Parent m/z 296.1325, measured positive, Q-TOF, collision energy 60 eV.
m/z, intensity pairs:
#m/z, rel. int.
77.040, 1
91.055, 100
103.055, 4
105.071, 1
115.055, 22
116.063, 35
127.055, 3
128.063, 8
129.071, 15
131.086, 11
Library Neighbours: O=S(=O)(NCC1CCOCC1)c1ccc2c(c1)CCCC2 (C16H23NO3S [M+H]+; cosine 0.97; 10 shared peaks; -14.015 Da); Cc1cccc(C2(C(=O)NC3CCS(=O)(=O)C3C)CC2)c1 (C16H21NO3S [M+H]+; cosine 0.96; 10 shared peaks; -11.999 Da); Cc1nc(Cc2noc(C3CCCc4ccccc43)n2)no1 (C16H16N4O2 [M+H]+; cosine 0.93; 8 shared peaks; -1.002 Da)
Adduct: [M+H]+
Formula: C15H21NO3S
Fragments: 131.086 C10H11+, 129.071 C10H9+, 116.063 C9H8+, 115.055 C9H7+, 103.055 C8H7+, 91.055 C7H7+
Groups: sulfonamide; benzene ring
Smiles: CC1(CNS(=O)(=O)c2ccc3c(c2)CCCC3)COC1
